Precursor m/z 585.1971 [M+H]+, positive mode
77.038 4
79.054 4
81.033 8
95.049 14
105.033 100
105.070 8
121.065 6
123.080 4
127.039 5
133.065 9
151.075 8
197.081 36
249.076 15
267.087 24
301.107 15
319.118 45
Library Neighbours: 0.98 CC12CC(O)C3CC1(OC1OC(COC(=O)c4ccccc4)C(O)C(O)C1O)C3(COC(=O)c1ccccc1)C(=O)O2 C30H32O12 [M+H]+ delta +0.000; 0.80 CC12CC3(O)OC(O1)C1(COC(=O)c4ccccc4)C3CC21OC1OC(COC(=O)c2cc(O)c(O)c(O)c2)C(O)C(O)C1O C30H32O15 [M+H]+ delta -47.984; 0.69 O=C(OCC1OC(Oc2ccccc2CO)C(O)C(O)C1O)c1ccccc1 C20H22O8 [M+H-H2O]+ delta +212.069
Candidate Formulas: C30H32O12 (+0.8 ppm), C35H28N4O3S (+2.8 ppm), C22H36F4O11S (-2.8 ppm); 363 CHNOPSFCl formulas within 5 ppm
Formula: C30H32O12
Precursor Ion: C30H33O12+
Np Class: Terpenoids; Monoterpenoids; Pinane monoterpenoids
Smiles: CC12CC3(O)OC(O1)C1(COC(=O)c4ccccc4)C3CC21OC1OC(COC(=O)c2ccccc2)C(O)C(O)C1O
Name: Benzoylpaeoniflorin
Reported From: Paeonia lactiflora, Paeonia emodi, among others
Instrument: Orbitrap ID-X
Collision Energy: merged NCE 15/20/60
